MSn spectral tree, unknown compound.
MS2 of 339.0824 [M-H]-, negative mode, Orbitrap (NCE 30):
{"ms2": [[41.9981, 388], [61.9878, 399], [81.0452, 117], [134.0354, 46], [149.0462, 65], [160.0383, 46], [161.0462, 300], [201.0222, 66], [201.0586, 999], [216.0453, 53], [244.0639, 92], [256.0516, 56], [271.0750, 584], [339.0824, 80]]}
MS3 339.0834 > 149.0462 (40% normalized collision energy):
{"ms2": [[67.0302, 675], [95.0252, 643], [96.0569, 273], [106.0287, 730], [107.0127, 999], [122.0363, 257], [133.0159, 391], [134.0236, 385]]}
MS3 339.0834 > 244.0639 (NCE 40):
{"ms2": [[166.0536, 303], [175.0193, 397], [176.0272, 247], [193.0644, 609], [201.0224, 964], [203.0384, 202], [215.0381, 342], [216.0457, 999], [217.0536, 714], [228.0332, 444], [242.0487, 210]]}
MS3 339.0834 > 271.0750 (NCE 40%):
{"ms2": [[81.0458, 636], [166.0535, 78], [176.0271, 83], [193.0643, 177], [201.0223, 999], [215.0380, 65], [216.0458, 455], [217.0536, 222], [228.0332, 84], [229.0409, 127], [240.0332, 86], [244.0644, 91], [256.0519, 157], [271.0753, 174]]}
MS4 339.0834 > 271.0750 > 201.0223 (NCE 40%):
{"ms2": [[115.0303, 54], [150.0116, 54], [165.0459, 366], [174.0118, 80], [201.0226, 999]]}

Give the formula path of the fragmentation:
C15H14ClF2N4O- -(C9H9ClF2)-> C6H5N4O-
C15H14ClF2N4O- -(CH2F2O)-> C14H12ClN4-
Q: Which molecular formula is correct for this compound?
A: C15H15ClF2N4O
Q: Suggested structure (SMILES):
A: Cn1ncc(NC(=O)N2CC(c3ccc(Cl)cc3)C2)c1C(F)F
